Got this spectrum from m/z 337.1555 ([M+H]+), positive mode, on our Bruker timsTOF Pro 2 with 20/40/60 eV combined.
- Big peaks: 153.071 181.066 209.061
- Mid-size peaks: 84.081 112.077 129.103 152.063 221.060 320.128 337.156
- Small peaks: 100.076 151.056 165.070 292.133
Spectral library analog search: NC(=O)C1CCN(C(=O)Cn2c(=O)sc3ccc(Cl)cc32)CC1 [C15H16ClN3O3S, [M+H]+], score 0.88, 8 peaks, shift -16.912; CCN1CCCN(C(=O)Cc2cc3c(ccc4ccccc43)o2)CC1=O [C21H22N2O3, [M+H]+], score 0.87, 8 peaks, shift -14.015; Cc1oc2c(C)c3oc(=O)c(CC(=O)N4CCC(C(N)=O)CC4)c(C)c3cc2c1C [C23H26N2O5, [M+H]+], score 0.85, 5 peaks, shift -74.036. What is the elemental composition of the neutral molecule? C20H20N2O3. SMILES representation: N1(C(=O)Cc2cc3c(ccc4ccccc43)o2)CCCC(C(N)=O)C1.
